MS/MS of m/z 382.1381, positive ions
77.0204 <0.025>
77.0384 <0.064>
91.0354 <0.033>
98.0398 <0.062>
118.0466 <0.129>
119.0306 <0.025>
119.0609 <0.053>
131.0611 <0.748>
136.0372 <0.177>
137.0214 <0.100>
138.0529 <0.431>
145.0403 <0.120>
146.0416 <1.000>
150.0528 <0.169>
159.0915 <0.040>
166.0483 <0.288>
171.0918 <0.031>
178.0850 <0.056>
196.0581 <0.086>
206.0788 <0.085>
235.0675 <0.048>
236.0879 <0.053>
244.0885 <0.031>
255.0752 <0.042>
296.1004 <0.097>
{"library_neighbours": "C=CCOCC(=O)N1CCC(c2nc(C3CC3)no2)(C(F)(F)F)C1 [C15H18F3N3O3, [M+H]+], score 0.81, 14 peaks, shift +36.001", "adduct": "[M+H]+", "formula": "C18H18F3N3O3", "diagnostic_ions": "77.0384 = phenyl", "smiles": "C=CCOCC(=O)N1CCC(c2nc(-c3ccccc3)no2)(C(F)(F)F)C1", "instrument": "Bruker timsTOF Pro 2", "collision_energy": "40 eV", "ccs": "185.2"}
